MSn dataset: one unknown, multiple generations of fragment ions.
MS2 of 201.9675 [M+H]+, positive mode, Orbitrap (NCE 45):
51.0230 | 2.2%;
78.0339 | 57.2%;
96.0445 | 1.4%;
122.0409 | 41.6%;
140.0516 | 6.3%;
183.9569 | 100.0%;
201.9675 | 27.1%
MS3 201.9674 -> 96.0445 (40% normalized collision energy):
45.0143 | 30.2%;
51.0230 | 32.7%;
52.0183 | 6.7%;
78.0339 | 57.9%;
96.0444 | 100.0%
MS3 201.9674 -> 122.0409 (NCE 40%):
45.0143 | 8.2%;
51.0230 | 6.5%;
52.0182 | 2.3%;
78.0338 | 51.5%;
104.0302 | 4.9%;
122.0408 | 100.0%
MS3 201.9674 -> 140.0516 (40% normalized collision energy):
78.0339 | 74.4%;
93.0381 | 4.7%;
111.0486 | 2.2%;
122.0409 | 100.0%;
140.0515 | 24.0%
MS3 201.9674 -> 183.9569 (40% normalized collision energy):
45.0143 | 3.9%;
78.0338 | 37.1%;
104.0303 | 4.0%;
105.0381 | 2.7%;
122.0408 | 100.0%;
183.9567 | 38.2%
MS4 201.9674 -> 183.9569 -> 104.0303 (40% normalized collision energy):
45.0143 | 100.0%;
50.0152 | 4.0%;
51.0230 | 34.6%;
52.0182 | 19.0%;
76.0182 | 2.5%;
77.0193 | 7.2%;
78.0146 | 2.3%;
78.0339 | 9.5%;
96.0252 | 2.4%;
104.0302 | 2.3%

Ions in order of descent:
C5H6BBrNO2+ -(BrH)-> C5H5BNO2+
C5H6BBrNO2+ -(H2O)-> C5H4BBrNO+ -(BrH)-> C5H3BNO+
- Which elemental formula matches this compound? C5H5BBrNO2
- What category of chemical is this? Halopyridines
- Inferred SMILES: OB(O)c1ccc(Br)nc1
